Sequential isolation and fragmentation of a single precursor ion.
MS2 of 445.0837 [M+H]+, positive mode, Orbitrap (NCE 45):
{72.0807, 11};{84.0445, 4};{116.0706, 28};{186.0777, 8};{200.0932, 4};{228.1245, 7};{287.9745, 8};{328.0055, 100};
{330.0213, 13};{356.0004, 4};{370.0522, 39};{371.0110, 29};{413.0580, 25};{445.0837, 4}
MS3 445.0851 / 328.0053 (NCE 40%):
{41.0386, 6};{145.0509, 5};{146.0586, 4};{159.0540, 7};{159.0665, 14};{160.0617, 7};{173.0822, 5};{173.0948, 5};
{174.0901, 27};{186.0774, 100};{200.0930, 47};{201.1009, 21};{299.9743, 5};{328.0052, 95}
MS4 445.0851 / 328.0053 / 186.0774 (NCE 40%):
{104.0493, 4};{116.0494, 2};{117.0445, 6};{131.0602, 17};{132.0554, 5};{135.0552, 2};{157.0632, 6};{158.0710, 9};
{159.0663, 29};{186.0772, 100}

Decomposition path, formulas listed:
C15H22IN6O2+, minus C5H11NO2 gives C10H11IN5+
formula: C15H21IN6O2
smiles: C(Nc1nccc(-c2cn(C(C)C)nc2I)n1)C(C)NC(=O)OC
